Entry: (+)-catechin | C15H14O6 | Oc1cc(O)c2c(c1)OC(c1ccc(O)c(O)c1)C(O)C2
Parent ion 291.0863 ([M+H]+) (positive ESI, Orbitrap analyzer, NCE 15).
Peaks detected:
m/e | abundance | Annotation
:-: | :-: | :-:
123.0441 | 51.3 | C7H7O2+
139.0390 | 100.0 | C7H7O3+
147.0441 | 8.0 | C9H7O2+
151.0392 | 3.3 | C8H7O3+
165.0547 | 33.7 | C9H9O3+
169.0497 | 3.2 | C8H9O4+
207.0654 | 4.3 | 
249.0756 | 2.8 | C13H13O5+
273.0758 | 2.8 | C15H13O5+
291.0863 | 16.4 | C15H15O6+
